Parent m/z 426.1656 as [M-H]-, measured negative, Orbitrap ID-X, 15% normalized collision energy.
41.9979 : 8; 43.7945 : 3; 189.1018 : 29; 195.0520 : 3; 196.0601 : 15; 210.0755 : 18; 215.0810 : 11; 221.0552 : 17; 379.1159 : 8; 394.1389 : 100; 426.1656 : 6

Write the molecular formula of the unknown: C22H25N3O6. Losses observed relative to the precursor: CH4O (methanol) to 394.1389. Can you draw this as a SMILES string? COC(=O)c1cc(OC)c(OC)cc1NC(=O)NCCc1c[nH]c2ccc(OC)cc12.
